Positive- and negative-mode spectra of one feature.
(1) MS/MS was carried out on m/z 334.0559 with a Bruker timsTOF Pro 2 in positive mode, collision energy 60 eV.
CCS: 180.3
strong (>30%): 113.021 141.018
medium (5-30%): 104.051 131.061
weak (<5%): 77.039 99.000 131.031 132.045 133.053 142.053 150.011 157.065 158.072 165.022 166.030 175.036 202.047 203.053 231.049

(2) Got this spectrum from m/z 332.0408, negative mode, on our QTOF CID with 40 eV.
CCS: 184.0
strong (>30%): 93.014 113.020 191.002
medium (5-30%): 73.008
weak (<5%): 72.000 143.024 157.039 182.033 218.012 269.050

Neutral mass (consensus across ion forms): 333.0486 from 334.0559 as [M+H]+; 333.0481 from 332.0408 as [M-H]-
Candidate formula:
C16H10ClF2N3O
Fragment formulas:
from the [M+H]+ precursor, 113.021 C6H3F2+
SMILES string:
O=C(Nc1ccc(Cl)cc1-n1cccn1)c1cc(F)cc(F)c1
